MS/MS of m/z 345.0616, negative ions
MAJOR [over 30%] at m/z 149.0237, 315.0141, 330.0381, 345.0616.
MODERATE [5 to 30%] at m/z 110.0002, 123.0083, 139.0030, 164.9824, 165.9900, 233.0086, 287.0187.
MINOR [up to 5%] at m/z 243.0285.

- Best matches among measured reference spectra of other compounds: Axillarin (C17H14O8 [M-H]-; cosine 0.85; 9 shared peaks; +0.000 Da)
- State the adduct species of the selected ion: [M-H]-
- Formula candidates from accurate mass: C17H14O8 (0.0 ppm), C15H16F2O5S (+0.7 ppm), C10H20ClFN4O2S2 (-3.3 ppm); 61 CHNOPSFCl formulas within 5 ppm
- What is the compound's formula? C17H14O8
- Losses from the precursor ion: CH3 (a methyl radical) to 330.0381
- How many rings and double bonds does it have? 11
- Key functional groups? phenol; methoxy; benzene ring
- Predicted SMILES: COc1c(O)ccc(O)c1-c1cc(=O)c2c(O)cc(O)c(OC)c2o1
- Library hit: Ganhuangenin
- Known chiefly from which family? Lamiaceae
- Which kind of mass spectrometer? Orbitrap ID-X
- Energy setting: merged NCE 20/30/60
